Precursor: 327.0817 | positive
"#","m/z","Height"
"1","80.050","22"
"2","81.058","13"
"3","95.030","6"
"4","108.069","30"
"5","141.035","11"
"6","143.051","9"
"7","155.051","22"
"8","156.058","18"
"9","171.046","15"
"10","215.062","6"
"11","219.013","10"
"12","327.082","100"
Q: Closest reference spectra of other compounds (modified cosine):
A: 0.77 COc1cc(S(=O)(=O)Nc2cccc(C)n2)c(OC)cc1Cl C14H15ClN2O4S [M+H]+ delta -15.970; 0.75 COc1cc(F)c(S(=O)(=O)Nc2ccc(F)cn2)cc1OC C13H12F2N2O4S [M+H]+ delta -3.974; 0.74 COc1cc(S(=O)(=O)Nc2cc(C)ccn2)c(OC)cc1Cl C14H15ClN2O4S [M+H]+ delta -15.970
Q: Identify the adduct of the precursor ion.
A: [M+H]+
Q: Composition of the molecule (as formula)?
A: C14H15FN2O4S
Q: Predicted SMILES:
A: COc1cc(F)c(S(=O)(=O)Nc2cc(C)ccn2)cc1OC
Q: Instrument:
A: Bruker timsTOF Pro 2
Q: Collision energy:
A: stepped 20/40/60 eV
Q: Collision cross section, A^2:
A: 173.5
